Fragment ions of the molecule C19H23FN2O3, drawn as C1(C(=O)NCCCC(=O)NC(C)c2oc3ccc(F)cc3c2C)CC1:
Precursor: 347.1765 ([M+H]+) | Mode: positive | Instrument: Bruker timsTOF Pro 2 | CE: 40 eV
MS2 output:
109.0450 4
149.0402 9
149.0767 7
162.0480 3
177.0722 100
CCS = 191.1
